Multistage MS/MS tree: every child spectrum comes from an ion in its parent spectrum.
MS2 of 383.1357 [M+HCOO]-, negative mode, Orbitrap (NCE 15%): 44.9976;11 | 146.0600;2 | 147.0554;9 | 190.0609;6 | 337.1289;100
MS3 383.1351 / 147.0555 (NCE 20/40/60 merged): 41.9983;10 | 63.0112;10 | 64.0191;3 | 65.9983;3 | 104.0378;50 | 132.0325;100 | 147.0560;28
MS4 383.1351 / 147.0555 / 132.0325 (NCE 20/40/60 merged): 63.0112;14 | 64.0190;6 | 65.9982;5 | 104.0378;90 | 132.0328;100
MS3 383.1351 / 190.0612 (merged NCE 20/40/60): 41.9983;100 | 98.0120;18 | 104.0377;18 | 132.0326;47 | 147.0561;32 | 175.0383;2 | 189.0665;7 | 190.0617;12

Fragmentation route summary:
C19H19N4O5-, minus C11H12N2O4 gives C8H7N2O-, minus CH3 gives C7H4N2O-
C19H19N4O5-, minus C10H11NO3 gives C9H8N3O2-
Question: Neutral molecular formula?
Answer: C18H18N4O3
Question: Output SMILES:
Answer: COc1ccn2ncc(C(=O)NC(Cc3ccccc3)C(N)=O)c2c1
